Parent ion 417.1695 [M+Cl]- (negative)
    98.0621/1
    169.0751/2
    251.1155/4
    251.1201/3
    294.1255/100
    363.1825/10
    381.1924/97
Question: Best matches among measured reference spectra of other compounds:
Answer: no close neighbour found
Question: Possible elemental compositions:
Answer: C21H26N4O3 (-1.0 ppm), C16H26F4N4O2 (+2.4 ppm), C20H31ClN2O3 (-5.8 ppm), C21H26F4N2 (-8.1 ppm); 61 CHNOPSFCl formulas within 10 ppm
Question: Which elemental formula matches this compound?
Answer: C21H26N4O3
Question: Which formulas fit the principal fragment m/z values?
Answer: 381.1924 C21H25N4O3-; 363.1825 C21H23N4O2-; 294.1255 C17H16N3O2-
Question: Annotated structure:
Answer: CN(C)C(=O)CC1(O)CCCN(C(=O)Nc2ccnc(-c3ccccc3)c2)C1
Question: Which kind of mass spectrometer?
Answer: Bruker timsTOF Pro 2
Question: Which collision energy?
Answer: 20/40/60 eV combined
Question: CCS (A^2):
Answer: 203.4
